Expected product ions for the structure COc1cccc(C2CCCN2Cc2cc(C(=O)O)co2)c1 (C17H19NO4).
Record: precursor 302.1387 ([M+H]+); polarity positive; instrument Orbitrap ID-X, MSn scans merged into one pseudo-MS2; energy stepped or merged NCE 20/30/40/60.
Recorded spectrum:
peaks = [(302.1387,35,"C17H20NO4+"),(176.1070,14,"C11H14NO+"),(161.0960,22,"C11H13O+"),(159.0804,7,"C11H11O+"),(146.0725,4,"C10H10O+"),(144.0570,5,"C10H8O+"),(133.0886,5,"C9H11N+"),(125.0231,100,"C6H5O3+"),(115.0542,4,"C9H7+"),(107.0126,43,"C6H3O2+"),(91.0541,4,"C7H7+"),(79.0177,28,"C5H3O+"),(69.0333,3,"C4H5O+"),(53.0022,8),(51.0229,59,"C4H3+"),(50.0151,8,"C4H2+")]
